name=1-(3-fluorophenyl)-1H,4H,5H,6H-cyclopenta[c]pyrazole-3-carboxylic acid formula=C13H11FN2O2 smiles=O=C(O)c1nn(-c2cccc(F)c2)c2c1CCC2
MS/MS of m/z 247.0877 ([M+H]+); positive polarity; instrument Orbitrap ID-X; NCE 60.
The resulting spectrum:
- Low abundance [<5%]: 41.0386, 122.0399, 133.0448, 148.0556, 160.0557, 200.0744, 201.0823, 227.0617
- Less abundant [5-30%]: 53.0385, 80.0493, 113.0396, 123.0352, 146.0399, 161.0636, 173.0511, 174.0714, 185.0637, 229.0773, 247.0876
- Abundant [>30%]: 135.0478
